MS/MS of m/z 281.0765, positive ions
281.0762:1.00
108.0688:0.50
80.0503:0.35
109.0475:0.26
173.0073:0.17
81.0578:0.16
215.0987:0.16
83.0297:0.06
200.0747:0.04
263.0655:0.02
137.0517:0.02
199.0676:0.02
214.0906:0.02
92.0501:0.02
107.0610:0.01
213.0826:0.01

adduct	[M+H]+
candidate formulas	C11H7F3N6 (+2.8 ppm), C13H13FN2O2S (+3.7 ppm), C7H15F3N2O4S (-4.4 ppm); 44 CHNOPSFCl formulas within 10 ppm
formula	C13H13FN2O2S
fragments	173.0073 C7H6FO2S+
smiles	Cc1ccnc(NS(=O)(=O)c2ccc(F)c(C)c2)c1
name	4-fluoro-3-methyl-N-(4-methylpyridin-2-yl)benzene-1-sulfonamide
instrument	Bruker timsTOF Pro 2
collision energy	20/40/60 eV combined
ccs	161.4
